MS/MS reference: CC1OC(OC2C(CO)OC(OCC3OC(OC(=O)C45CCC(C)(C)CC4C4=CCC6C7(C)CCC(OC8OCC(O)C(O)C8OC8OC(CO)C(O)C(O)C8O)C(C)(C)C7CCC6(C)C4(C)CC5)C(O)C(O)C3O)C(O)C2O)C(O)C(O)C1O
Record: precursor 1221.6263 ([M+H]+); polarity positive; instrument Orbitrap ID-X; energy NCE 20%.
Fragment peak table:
85.028=62% <C4H5O2+>
111.044=27% <C6H7O2+>
115.039=21% <C5H7O3+>
129.054=86% <C6H9O3+>
145.049=35% <C6H9O4+>
147.065=54% <C6H11O4+>
163.060=21% <C6H11O5+>
225.076=24%
243.086=30% <C11H15O6+>
255.086=24%
259.081=17% <C11H15O7+>
273.097=53% <C12H17O7+>
279.108=80% <C11H19O8+>
295.102=44% <C11H19O9+>
309.118=100% <C12H21O9+>
439.357=33%
